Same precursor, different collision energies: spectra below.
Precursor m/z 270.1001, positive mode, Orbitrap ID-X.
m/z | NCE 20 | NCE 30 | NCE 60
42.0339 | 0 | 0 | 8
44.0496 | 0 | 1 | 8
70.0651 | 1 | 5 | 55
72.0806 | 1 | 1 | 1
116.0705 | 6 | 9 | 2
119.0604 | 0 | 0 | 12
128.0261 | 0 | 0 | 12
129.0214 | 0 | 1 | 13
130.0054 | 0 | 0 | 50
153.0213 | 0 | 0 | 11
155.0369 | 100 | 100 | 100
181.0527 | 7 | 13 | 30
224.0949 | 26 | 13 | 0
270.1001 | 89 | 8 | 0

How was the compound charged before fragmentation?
[M+H]+
Fragment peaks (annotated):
224.0949 C11H15ClN3+; 181.0527 C9H10ClN2+; 155.0369 C7H8ClN2+; 153.0213 C7H6ClN2+; 129.0214 C5H6ClN2+; 119.0604 C7H7N2+; 70.0651 C4H8N+
Give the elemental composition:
C12H16ClN3O2
Structure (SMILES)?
CC(C(=O)O)N1CCN(c2ccc(Cl)cn2)CC1
